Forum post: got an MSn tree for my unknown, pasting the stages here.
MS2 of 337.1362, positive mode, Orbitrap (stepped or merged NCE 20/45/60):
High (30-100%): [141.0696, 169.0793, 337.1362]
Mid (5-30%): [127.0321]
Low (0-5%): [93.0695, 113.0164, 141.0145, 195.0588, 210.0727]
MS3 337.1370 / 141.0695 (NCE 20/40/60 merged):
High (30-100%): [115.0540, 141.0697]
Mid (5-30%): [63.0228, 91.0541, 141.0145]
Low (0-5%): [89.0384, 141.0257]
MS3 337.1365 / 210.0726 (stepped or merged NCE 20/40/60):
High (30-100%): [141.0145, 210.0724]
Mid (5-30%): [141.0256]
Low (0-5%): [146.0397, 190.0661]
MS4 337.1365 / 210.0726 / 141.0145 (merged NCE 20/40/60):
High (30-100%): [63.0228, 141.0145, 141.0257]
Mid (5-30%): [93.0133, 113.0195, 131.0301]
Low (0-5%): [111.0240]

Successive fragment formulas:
C20H21N2OS+, minus C9H12N2OS gives C11H9+
adduct: [M+H]+
formula: C20H20N2OS
smiles: CC1CCc2nc(NC(=O)Cc3cccc4ccccc34)sc2C1
